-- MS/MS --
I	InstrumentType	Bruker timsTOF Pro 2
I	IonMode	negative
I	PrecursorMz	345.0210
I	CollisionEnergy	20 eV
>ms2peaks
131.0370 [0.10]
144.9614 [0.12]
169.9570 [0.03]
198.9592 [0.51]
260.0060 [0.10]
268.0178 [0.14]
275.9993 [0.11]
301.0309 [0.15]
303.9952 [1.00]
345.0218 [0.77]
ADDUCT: [M-H]-
FORMULA: C17H12Cl2N2O2
SMILES: c1(Cl)ccc(C(=O)Nc2c(C)noc2-c2ccccc2)c(Cl)c1
